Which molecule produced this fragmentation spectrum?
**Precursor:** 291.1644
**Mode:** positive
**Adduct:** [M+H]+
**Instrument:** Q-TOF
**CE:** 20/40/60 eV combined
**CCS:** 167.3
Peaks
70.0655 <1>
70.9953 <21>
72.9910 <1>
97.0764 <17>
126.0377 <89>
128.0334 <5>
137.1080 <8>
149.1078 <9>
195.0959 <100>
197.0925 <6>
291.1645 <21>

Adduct [M+H]+ -> M = 291.1644 - 1.0073 = 290.1571 Da
10 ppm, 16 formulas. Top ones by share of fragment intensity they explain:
C12H23FN4OS -1.9 ppm, 95%
C15H22N4S +2.1 ppm, 95%
C12H20F2N4O2 +5.8 ppm, 54%
C12H26N4S2 -9.5 ppm, 53%
Tied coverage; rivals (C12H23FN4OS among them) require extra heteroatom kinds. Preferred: C15H22N4S, +2.1 ppm, RDBE 7.
Annotated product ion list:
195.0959 C10H15N2S+, loss of C5H8N2
149.1078 C9H13N2+, loss of C6H10N2S
137.1080 C8H13N2+, loss of C7H10N2S
126.0377 C6H8NS+, loss of C9H15N3
97.0764 C5H9N2+, loss of C10H14N2S
ID: CCc1nc(CN2CCCC2c2nc(C)c(C)[nH]2)cs1  FORMULA: C15H22N4S
